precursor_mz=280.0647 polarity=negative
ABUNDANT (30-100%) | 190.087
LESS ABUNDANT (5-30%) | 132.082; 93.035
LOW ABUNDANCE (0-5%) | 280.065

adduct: [M-H]-
neutral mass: 281.0722
candidate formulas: C13H15NO4S (-0.7 ppm), C11H9F2N5O2 (-1.6 ppm), C17H7N5 (+6.5 ppm), C13H12FNO5 (+7.2 ppm), C11H12FN5OS (-9.5 ppm); 31 CHNOPSFCl formulas within 10 ppm
formula: C13H15NO4S
fragments: 190.087 C11H12NO2-; 132.082 C9H10N-; 93.035 C6H5O-
name: 3-(2-phenoxyacetamido)thiolane-3-carboxylic acid
smiles: O=C(COc1ccccc1)NC1(C(=O)O)CCSC1
instrument: Bruker timsTOF Pro 2
collision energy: 20 eV
ccs: 166.2
